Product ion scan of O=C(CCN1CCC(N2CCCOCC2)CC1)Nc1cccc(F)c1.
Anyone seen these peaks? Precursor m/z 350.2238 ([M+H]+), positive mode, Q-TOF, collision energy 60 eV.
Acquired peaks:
strong (>30%): 96.0814 110.0406 124.0561 138.0352
medium (5-30%): 83.0295 95.0298 138.0719 166.0665
